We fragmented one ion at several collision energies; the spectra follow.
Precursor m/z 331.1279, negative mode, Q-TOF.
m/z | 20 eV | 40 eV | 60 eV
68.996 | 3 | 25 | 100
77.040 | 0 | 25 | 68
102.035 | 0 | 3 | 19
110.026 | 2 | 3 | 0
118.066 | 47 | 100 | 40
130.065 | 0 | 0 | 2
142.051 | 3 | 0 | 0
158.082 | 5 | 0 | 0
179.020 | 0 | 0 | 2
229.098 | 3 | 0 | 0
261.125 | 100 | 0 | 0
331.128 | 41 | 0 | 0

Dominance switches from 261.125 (C14H17N2O3-) to 68.996 (CF3-) across the collision energy range.
PRECURSOR_TYPE:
[M-H]-
Formula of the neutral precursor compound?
C15H19F3N2O3
Structure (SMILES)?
COC1COCC1NC(=O)NC(C)(c1ccccc1)C(F)(F)F
